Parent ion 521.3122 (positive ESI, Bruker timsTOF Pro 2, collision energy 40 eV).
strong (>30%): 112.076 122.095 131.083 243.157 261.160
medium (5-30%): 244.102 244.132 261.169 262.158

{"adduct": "[2M+H]+", "formula": "C15H20N2O2", "fragments": "261.160 C15H21N2O2+, 244.132 C15H18NO2+, 122.095 C8H12N+, 112.076 C6H10NO+", "rdbe": "7", "smiles": "Cc1ccc(NC(=O)C2CCCCC(=O)N2)c(C)c1"}
